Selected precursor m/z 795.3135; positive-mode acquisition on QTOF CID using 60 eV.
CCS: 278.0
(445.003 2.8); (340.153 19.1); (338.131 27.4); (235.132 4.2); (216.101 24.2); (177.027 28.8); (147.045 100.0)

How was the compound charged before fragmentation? [2M+H]+
What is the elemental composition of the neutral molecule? C22H23NO6
What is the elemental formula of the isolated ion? C44H47N2O12+
Identify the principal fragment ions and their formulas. 340.153 C20H22NO4+; 216.101 C13H14NO2+; 147.045 C9H7O2+
Candidate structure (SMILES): c1c2c(cc(OC)c1OC)C(CC(=O)O)N(C(=O)c1ccc3c(c1)CCO3)CC2
